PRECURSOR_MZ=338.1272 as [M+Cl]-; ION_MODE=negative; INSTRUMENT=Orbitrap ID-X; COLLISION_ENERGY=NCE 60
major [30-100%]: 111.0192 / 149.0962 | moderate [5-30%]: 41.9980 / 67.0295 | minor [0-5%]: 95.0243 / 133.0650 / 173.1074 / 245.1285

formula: C16H21N3O3
fragments: 67.0295 C3H3N2-, 41.9980 CNO-
smiles: Cc1nonc1NC(=O)C(C)Oc1ccc(C(C)(C)C)cc1
name: 2-(4-tert-butylphenoxy)-N-(4-methyl-1,2,5-oxadiazol-3-yl)propanamide
